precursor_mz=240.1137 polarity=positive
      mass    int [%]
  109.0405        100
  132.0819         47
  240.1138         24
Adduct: [M+H-NH3]+
Formula: C14H16N4O
Fragments: 132.0819 C9H10N+; 109.0405 C5H5N2O+
Smiles: Cc1[nH]cnc1C(=O)NC1Cc2ccccc2C1N
Name: N-[(1R,2R)-1-amino-2,3-dihydro-1H-inden-2-yl]-5-methyl-1H-imidazole-4-carboxamide
Instrument: Bruker timsTOF Pro 2
Collision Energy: 20 eV
Ccs: 152.3
